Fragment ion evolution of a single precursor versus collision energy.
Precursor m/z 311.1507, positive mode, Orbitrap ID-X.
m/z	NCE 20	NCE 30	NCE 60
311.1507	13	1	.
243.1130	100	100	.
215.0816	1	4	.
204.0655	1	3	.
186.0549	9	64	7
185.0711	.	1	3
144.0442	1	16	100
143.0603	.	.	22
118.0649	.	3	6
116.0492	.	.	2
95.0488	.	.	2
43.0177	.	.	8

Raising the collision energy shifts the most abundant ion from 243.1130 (C14H15N2O2+) to 144.0442 (C9H6NO+).
1. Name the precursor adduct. [M+H]+
2. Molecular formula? C17H18N4O2
3. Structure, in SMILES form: Cc1onc(-c2ccccc2)c1C(=O)NCCCn1ccnc1
